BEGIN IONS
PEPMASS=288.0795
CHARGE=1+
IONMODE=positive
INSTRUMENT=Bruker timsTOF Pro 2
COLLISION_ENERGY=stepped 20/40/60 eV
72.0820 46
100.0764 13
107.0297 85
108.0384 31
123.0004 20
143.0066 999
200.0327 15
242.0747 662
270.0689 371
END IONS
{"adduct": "[M+H]+", "neutral_losses": "H2O (water) to 270.0689, CH2O2 (formic acid (or H2O + CO)) to 242.0747", "formula": "C13H15ClFNO3", "groups": "carboxylic acid, amide, benzene ring, aryl fluoride, aryl chloride", "smiles": "CC(C)(CNC(=O)Cc1c(F)cccc1Cl)C(=O)O", "name": "3-[2-(2-chloro-6-fluorophenyl)acetamido]-2,2-dimethylpropanoic acid"}
